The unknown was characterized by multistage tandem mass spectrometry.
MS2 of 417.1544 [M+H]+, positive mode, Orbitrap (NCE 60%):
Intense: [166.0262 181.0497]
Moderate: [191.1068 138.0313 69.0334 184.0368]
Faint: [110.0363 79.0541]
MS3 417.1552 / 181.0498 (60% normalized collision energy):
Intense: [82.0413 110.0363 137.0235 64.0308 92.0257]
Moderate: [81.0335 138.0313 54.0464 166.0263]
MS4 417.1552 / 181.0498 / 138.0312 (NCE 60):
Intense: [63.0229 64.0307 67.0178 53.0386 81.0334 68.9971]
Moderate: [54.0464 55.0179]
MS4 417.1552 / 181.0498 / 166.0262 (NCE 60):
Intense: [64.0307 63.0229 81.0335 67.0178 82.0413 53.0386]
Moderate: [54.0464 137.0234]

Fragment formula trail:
C22H25O8+, minus C13H16O4 gives C9H9O4+, minus C2H3O gives C7H6O3+
C22H25O8+, minus C13H16O4 gives C9H9O4+, minus CH3 gives C8H6O4+
- Which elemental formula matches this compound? C22H24O8
- 2D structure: CC=CC1=CC2=C(CO1)C(=O)C(C)(O)C(OC(=O)c1c(O)cc(OC)c(O)c1C)C2
